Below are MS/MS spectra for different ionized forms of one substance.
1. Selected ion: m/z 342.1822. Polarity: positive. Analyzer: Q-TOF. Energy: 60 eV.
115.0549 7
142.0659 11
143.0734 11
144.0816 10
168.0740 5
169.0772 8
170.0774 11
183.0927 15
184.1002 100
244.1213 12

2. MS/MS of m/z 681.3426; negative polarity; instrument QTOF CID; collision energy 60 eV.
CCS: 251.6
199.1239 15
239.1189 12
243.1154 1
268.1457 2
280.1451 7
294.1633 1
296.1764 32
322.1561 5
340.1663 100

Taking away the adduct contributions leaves 341.1749 from 342.1822 as [M+H]+; 341.1749 from 681.3426 as [2M-H]-.
Q: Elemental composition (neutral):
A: C19H23N3O3
Q: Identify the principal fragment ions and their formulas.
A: from the [2M-H]- precursor, 340.1663 C19H22N3O3-; 296.1764 C18H22N3O-; 280.1451 C17H18N3O-; 239.1189 C15H15N2O-; 199.1239 C13H15N2-
Q: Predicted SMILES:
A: Cc1nn(-c2ccc(C(=O)NC3CC3C)cc2)c(C)c1CCC(=O)O
